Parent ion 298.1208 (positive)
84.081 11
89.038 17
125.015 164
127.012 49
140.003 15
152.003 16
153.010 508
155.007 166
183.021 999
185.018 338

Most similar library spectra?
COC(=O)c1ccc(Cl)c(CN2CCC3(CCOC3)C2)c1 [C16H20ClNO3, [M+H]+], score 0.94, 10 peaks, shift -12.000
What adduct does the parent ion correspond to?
[M+H]+
Which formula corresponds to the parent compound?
C15H20ClNO3
Exercise: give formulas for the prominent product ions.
183.021 C9H8ClO2+, 153.010 C8H6ClO+, 125.015 C7H6Cl+
Report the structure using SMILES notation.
COC(=O)c1ccc(Cl)c(CN(C)CC2CCOC2)c1
Best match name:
methyl 4-chloro-3-({methyl[(oxolan-3-yl)methyl]amino}methyl)benzoate
Which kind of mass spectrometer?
Bruker timsTOF Pro 2
Which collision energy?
40 eV
CCS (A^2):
166.2
